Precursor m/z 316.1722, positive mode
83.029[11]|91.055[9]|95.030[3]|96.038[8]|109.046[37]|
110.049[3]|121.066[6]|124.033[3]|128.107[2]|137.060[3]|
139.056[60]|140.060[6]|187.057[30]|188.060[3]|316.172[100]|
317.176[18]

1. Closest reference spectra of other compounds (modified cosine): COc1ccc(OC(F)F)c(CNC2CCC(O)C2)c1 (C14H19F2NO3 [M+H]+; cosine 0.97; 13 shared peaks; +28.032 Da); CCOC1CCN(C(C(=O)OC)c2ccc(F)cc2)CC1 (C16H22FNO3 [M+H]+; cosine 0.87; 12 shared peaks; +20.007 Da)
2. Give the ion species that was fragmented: [M+H]+
3. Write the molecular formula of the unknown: C16H23F2NO3
4. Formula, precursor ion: C16H24F2NO3+
5. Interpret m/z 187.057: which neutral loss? C7H15NO
6. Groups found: alcohol, methoxy, tertiary amine, benzene ring, piperidine
7. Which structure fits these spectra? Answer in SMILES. COc1ccc(OC(F)F)c(CN2CCCC(C)(CO)C2)c1
8. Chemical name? (1-{[2-(difluoromethoxy)-5-methoxyphenyl]methyl}-3-methylpiperidin-3-yl)methanol
9. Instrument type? Bruker timsTOF Pro 2
10. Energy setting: 20/40/60 eV combined
11. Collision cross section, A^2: 167.6
